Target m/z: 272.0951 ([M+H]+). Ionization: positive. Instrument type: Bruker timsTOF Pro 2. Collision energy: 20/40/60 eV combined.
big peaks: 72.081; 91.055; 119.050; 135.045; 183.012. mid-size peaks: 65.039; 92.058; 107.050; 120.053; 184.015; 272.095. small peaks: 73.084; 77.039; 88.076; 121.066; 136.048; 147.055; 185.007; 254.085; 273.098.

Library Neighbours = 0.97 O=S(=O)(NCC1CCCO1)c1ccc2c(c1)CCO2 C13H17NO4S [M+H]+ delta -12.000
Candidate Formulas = C12H17NO4S (0.0 ppm), C13H10FN5O (+3.3 ppm), C8H16F2N3O3P (-7.0 ppm); 26 CHNOPSFCl formulas within 10 ppm
Formula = C12H17NO4S
Fragments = 183.012 C8H7O3S+; 119.050 C8H7O+; 91.055 C7H7+; 72.081 C4H10N+; 65.039 C5H5+
Diagnostic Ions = 91.055 = benzyl/tropylium; 77.039 = phenyl
Groups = alcohol; sulfonamide; benzene ring
Smiles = C(CO)N(CC)S(=O)(=O)c1ccc2c(c1)CCO2
Name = N-ethyl-N-(2-hydroxyethyl)-2,3-dihydro-1-benzofuran-5-sulfonamide
